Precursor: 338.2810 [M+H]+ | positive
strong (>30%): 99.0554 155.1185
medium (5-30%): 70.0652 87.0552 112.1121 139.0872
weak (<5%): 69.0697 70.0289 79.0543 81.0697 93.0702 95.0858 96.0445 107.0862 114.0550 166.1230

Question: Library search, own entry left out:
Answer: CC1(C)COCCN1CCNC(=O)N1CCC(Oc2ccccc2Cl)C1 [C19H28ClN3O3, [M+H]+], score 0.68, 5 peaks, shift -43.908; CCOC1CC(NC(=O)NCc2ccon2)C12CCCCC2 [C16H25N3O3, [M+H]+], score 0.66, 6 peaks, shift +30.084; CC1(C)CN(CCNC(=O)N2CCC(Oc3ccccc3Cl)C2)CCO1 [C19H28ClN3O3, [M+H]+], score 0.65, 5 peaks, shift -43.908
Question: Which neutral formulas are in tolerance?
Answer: C16H36FN3O3 (-1.0 ppm), C19H35N3O2 (+2.4 ppm), C12H32FN9O (+6.9 ppm), C14H33F2N7 (-8.4 ppm), C17H34F3N3 (+9.6 ppm); 8 CHNOPSFCl formulas within 10 ppm
Question: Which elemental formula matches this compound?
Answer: C19H35N3O2
Question: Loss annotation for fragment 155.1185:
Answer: C11H21NO
Question: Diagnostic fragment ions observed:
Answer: 70.0652 = pyrrolinium (proline/pyrrolidine immonium)
Question: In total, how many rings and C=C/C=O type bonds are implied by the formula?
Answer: 4
Question: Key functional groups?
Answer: alcohol; tertiary amine; urea; pyrrolidine
Question: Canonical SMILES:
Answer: CC1CCCN1CCNC(=O)N1CCCC1C1CCCCC1(C)O
Question: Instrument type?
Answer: Bruker timsTOF Pro 2
Question: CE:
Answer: 60 eV
Question: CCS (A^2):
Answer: 184.1
